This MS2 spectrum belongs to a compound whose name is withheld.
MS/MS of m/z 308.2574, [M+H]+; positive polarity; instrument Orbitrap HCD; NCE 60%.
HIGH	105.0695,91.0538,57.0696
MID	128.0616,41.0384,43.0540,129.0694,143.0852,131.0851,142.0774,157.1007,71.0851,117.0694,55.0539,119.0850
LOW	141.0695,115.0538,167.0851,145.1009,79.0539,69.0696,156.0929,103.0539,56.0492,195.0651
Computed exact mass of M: 307.2511. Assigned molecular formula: C19H33NO2. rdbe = 4. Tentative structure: c1cc(CCCCCCCC)ccc1CCC(N)(CO)CO. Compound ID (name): Fingolimod.
